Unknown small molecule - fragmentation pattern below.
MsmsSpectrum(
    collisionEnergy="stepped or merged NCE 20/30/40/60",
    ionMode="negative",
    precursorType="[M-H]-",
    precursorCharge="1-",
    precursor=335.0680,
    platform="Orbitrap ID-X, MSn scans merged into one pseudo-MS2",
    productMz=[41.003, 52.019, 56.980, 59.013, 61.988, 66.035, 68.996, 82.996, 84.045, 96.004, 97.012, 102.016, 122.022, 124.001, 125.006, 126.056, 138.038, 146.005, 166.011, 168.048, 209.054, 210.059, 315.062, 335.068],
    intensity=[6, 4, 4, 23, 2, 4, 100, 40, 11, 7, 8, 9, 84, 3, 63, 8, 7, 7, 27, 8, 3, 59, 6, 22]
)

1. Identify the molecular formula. C13H15F3N2O3S
2. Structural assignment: O=C(CC(=O)N1CCOC(c2cccs2)C1)NCC(F)(F)F
3. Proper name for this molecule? 3-oxo-3-[2-(thiophen-2-yl)morpholin-4-yl]-N-(2,2,2-trifluoroethyl)propanamide
